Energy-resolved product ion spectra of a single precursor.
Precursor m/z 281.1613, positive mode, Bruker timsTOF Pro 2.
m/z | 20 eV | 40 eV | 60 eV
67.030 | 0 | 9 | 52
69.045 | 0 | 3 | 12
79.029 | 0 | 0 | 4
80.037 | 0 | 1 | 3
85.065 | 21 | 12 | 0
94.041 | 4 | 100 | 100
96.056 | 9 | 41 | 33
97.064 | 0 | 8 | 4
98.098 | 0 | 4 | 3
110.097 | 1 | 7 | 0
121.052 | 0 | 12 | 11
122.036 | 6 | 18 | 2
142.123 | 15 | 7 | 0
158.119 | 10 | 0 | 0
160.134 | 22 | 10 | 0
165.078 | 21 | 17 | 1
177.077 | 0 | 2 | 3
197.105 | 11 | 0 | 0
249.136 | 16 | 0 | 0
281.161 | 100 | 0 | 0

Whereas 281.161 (C13H21N4O3+) is the most intense fragment under gentle conditions, 94.041 (C4H4N3+) prevails under harsh ones.
1. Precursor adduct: [M+H]+
2. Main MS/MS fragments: 249.136 C12H17N4O2+; 197.105 C8H13N4O2+; 165.078 C7H9N4O+; 160.134 C8H18NO2+; 158.119 C8H16NO2+; 142.123 C8H16NO+; 122.036 C5H4N3O+; 121.052 C5H5N4+
3. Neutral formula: C13H20N4O3
4. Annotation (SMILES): COCCN(C(=O)c1nccnc1N)C1CCOC1C
